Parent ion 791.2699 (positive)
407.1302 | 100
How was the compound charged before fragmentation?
[2M+Na]+
Which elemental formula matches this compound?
C20H18F2N4O2
Instrument:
Bruker timsTOF Pro 2
CE:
20/40/60 eV combined
CCS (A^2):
271.4
